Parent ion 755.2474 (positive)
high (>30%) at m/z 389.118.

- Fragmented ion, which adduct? [2M+Na]+
- What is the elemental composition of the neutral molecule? C14H26N2O5S2
- Instrument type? Bruker timsTOF Pro 2
- Collision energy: 20 eV
- CCS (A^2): 262.2
